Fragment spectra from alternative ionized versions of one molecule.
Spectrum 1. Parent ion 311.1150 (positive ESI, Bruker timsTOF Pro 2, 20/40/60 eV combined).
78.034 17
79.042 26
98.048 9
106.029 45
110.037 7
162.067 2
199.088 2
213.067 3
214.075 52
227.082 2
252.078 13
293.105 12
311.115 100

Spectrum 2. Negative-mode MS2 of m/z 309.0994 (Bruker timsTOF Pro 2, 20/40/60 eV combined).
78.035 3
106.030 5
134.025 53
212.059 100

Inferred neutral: 310.1077 from 311.1150 as [M+H]+; 310.1067 from 309.0994 as [M-H]-
Formula	C16H14N4O3
Fragments	from the [M+H]+ precursor, 293.105 C16H13N4O2+, 214.075 C12H10N2O2+, 106.029 C6H4NO+, 79.042 C5H5N+, 78.034 C5H4N+
Smiles	Cc1nnc(COc2ccc(NC(=O)c3ccncc3)cc2)o1
